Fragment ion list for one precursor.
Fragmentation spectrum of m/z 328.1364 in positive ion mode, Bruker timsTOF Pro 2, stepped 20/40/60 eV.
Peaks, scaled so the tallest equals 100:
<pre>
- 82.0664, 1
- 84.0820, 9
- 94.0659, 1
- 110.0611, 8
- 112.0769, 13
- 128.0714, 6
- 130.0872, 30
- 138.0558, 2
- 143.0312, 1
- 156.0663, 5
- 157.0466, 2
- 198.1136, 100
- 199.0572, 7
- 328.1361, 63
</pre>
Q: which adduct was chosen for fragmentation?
[M+H]+
Uncharged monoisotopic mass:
327.1282
Elemental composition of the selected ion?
C16H20F2NO4+
Fragmentation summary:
199.0572 C10H9F2O2+; 130.0872 C6H12NO2+; 128.0714 C6H10NO2+; 112.0769 C6H10NO+; 84.0820 C5H10N+
Composition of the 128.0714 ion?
C6H10NO2+
From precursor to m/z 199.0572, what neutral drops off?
C6H11NO2
Do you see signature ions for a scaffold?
84.0820 = tetrahydropyridinium (piperidine type)
Which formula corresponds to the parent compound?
C16H19F2NO4
How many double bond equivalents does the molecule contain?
7
Which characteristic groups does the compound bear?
carboxylic acid; amide; benzene ring; piperidine; aryl fluoride
Which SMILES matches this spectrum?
O=C(CCCOc1ccc(F)cc1F)N1CCC(C(=O)O)CC1
